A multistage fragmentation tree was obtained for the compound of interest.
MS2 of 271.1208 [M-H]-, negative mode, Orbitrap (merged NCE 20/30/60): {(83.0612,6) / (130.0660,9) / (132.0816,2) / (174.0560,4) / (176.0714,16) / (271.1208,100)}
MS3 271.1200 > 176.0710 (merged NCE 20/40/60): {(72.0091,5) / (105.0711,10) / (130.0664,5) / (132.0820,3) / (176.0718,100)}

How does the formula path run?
C14H15N4O2- -(C4H5N3)-> C10H10NO2-
{"formula": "C14H16N4O2", "smiles": "n1nc(CN2Cc3ccccc3CC2C(=O)O)cn1C"}
